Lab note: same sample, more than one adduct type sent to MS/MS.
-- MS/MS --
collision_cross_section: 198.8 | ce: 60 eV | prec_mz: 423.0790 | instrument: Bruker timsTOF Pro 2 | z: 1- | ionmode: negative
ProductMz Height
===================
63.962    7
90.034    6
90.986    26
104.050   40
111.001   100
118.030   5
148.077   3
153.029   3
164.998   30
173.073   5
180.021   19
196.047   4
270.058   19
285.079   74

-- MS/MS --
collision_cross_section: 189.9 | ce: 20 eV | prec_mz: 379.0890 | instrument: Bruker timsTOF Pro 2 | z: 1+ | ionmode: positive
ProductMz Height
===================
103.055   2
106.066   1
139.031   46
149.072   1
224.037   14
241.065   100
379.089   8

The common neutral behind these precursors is 378.0808 from 423.0790 as [M+HCOO]-, 378.0817 from 379.0890 as [M+H]+.
1. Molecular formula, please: C18H19ClN2O3S
2. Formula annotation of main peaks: from the [M+HCOO]- precursor, 285.079 C16H14ClN2O-; 180.021 C9H7ClNO-; 111.001 C6H4Cl-; 104.050 C7H6N-; 90.986 C2H3O2S-
3. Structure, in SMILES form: C(C)(NC(=O)c1cccc(N2CCCS2(=O)=O)c1)c1ccc(Cl)cc1
